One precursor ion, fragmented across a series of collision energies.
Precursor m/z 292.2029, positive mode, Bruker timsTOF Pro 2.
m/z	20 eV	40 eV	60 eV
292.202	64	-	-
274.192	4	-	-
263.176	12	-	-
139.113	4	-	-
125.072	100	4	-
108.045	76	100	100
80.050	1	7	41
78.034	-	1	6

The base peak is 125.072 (C6H9N2O+) when the collision energy is low and 108.045 (C6H6NO+) when it is high.
Adduct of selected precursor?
[M+H]+
Peak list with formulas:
263.176 C15H23N2O2+, 125.072 C6H9N2O+, 108.045 C6H6NO+, 80.050 C5H6N+
Neutral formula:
C16H25N3O2
Structure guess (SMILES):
NCC(C(=O)NCc1ccc[nH]c1=O)C1CCCCCC1
